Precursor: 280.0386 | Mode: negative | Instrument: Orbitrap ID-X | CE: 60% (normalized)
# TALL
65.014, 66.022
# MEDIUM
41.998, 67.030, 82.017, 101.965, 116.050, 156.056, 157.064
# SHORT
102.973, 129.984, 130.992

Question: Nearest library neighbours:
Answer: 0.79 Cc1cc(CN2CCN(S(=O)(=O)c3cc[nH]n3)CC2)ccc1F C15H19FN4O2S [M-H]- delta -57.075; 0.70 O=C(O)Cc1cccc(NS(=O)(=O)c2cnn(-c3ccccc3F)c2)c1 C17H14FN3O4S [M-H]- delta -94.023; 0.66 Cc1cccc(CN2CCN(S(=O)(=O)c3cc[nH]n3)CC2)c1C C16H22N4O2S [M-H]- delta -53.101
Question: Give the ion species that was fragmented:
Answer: [M-H]-
Question: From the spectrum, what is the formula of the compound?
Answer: C11H11N3O4S
Question: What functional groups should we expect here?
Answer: carboxylic acid, aniline nitrogen, sulfonamide, benzene ring, pyrazole
Question: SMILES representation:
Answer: CN(c1ccccc1C(=O)O)S(=O)(=O)c1cn[nH]c1
Question: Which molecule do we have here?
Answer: 2-(N-methyl-1H-pyrazole-4-sulfonamido)benzoic acid
